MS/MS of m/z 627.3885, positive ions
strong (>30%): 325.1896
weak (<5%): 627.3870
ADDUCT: [2M+Na]+
FORMULA: C18H26N2O2
INSTRUMENT: Bruker timsTOF Pro 2
COLLISION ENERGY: 20/40/60 eV combined
CCS: 263.4
